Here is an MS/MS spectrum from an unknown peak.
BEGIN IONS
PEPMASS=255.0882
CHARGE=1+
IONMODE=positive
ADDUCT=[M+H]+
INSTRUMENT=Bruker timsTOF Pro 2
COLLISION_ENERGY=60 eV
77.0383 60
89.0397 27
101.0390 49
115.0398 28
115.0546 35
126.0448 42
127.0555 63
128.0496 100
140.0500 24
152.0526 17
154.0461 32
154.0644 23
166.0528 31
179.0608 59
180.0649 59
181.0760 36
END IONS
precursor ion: C13H11N4O2+
diagnostic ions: 77.0383 = phenyl
formula: C13H10N4O2
smiles: Cc1c(C(=O)O)nnn1-c1cccc2ncccc12
name: 5-methyl-1-(quinolin-5-yl)-1H-1,2,3-triazole-4-carboxylic acid
